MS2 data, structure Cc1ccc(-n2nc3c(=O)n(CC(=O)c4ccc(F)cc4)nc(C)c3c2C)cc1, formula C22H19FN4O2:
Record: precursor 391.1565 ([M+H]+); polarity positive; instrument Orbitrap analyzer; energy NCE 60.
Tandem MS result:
# high, over 30%
109.045 / 132.081 / 149.023 / 171.092 / 182.084 / 197.107 / 212.118 / 223.087 / 240.113 / 255.124
# mid, 5 to 30%
91.054 / 123.024 / 156.068 / 157.076 / 170.084 / 195.092 / 198.102 / 199.086 / 241.097 / 267.124
